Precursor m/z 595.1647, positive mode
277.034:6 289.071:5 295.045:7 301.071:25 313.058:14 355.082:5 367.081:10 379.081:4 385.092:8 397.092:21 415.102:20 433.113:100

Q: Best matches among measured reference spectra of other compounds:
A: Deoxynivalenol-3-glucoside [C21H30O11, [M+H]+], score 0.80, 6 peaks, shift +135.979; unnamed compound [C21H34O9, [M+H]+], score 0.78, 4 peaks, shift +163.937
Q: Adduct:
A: [M+H-H2O]+
Q: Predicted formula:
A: C27H32O16
Q: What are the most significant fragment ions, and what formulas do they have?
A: 433.113 C21H21O10+; 415.102 C21H19O9+; 397.092 C21H17O8+; 385.092 C20H17O8+; 367.081 C20H15O7+; 301.071 C16H13O6+; 295.045 C13H11O8+; 277.034 C13H9O7+
Q: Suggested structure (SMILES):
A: O=C1C(=C(O)C=Cc2ccc(O)cc2)C(O)=C(C2OC(CO)C(O)C(O)C2O)C(=O)C1(O)C1OC(CO)C(O)C(O)C1O
Q: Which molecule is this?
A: Hydroxysafflor Yellow A
Q: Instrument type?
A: Orbitrap ID-X
Q: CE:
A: 20% (normalized)
